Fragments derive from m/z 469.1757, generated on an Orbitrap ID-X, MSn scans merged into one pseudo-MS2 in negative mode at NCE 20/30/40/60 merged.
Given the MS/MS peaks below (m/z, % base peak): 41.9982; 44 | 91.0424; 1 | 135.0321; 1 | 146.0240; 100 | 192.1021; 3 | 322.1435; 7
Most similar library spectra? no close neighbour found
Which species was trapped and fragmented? [M-H]-
Molecular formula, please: C28H26N2O5
Peak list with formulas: 322.1435 C20H20NO3-; 146.0240 C8H4NO2-; 41.9982 CNO-
Which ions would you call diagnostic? 41.9982 = cyanate
Groups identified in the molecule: ester, amide, imide, benzene ring
Any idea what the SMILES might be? O=C1c2ccccc2C(=O)N1C(Cc1ccccc1)C(=O)Nc1ccc(C(=O)OCCCC)cc1
